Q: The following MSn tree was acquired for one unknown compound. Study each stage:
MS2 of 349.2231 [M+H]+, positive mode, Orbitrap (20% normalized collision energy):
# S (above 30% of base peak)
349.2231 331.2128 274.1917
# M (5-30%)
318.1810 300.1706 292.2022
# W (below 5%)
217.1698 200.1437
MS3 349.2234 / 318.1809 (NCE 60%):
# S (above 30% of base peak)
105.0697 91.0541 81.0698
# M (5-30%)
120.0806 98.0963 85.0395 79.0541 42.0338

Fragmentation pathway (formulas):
C18H29N4O3+, minus CH5N gives C17H24N3O3+
1. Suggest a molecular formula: C18H28N4O3
2. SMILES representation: CNC(=O)NCC(=O)NCC1CCN(CC(O)c2ccccc2)CC1
